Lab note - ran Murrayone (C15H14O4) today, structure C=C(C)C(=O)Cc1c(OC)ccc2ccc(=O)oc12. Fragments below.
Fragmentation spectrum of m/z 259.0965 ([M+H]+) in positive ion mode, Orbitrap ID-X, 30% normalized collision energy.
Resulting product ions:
131.049 <0.13>[C9H7O+] 159.044 <0.04>[C10H7O2+] 161.060 <0.03>[C10H9O2+] 189.054 <1.00>[C11H9O3+] 203.070 <0.05>[C12H11O3+]
226.062 <0.04>[C14H10O3+] 231.102 <0.06>[C14H15O3+] 241.086 <0.09>[C15H13O3+]
